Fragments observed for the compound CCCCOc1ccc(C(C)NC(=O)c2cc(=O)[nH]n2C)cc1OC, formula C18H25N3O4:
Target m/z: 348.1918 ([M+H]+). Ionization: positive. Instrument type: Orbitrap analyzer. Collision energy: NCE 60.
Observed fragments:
>30% | 91.0540 [C7H7+] 99.0551 [C4H7N2O+] 142.0611 [C5H8N3O2+] 151.0753 [C9H11O2+]
5-30% | 44.0130 [CH2NO+] 56.0493 [C3H6N+] 82.0285 [C4H4NO+] 110.0347 [C4H4N3O+] 117.0697 [C9H9+] 119.0490 [C8H7O+] 125.0343 [C5H5N2O2+] 136.0508 [C6H6N3O+]
